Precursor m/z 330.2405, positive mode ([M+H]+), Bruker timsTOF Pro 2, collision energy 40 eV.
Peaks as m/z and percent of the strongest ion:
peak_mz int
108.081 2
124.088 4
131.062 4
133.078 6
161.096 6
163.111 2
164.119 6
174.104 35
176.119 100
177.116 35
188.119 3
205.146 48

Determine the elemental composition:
C17H27N7
Can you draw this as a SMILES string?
CC(C)Cn1ncnc1CN1CCCC1c1ccc(N(C)C)nn1
